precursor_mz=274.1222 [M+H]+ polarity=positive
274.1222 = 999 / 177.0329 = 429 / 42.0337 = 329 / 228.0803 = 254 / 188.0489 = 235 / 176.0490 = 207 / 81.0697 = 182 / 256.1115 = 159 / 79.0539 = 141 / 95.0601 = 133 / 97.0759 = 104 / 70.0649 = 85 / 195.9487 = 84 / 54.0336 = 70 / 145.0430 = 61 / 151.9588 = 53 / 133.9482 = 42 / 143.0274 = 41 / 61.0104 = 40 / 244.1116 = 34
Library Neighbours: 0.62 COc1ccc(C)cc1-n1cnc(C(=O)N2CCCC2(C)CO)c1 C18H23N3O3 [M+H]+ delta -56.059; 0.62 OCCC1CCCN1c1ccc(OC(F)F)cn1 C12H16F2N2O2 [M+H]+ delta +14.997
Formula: C11H19N3O3S
Fragments: 228.0803 C9H14N3O2S+; 188.0489 C6H10N3O2S+; 176.0490 C5H10N3O2S+; 81.0697 C6H9+; 42.0337 C2H4N+
Smiles: O=S(=O)(c1cn(C)c(C)n1)N1CCCC1CCO
Instrument: Orbitrap ID-X
Collision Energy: NCE 20/30/60 merged
